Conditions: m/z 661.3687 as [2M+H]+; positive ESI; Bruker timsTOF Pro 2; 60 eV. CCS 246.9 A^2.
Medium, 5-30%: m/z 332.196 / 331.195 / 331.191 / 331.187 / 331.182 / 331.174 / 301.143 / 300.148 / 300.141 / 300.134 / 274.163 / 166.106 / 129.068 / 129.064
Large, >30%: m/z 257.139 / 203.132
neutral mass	330.1804
formula	C16H22N6O2
precursor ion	C32H45N12O4+
fragments	331.187 C16H23N6O2+, 257.139 C14H17N4O+
smiles	CNC(=O)NCCc1nc(-c2ccc(N3CCCCC3)nc2)no1
